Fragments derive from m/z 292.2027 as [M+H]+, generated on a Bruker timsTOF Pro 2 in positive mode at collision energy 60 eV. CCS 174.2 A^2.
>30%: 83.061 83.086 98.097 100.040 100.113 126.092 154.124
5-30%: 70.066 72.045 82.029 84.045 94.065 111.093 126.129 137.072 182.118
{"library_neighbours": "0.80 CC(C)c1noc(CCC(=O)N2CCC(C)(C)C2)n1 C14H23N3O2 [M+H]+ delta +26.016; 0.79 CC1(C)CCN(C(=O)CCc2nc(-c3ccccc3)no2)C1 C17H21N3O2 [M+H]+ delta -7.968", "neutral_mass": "291.1947", "formula": "C16H25N3O2", "groups": "amide", "name": "1-(azepan-1-yl)-3-(3-cyclopentyl-1,2,4-oxadiazol-5-yl)propan-1-one", "smiles": "O=C(CCc1nc(C2CCCC2)no1)N1CCCCCC1"}
